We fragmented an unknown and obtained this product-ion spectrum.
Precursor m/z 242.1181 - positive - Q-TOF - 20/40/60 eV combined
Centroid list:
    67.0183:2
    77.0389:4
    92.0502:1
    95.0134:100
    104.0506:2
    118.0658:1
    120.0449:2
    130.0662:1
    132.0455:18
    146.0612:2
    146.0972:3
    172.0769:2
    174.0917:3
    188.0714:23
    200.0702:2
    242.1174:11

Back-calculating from [M+H]+, 242.1181 - 1.0073 yields a neutral mass of 241.1108 Da.
13 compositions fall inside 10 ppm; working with C15H15NO2 (+2.3 ppm; RDBE 9).
Reading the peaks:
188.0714 C11H10NO2+, loss of C4H6
132.0455 C8H6NO+, loss of C7H10O
95.0134 C5H3O2+, loss of C10H13N
77.0389 C6H5+, loss of C9H11NO2; phenyl
Substructure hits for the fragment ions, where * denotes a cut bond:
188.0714 *c1ccccc1NC(=O)c1ccoc1
132.0455 *Cc1ccccc1NC(*)=O
95.0134 *C(=O)c1ccoc1
77.0389 *c1ccccc1*
Name: N-[2-(but-3-en-1-yl)phenyl]furan-3-carboxamide; Formula: C15H15NO2; SMILES: C=CCCc1ccccc1NC(=O)c1ccoc1
